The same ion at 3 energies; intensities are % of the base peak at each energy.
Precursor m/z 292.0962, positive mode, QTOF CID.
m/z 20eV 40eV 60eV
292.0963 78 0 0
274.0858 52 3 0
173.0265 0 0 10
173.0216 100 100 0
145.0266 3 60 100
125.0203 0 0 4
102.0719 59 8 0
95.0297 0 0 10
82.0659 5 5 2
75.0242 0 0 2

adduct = [M+H]+
formula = C13H13F4NO2
smiles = O=C(c1cccc(C(F)(F)F)c1)N1CC(F)CC1CO
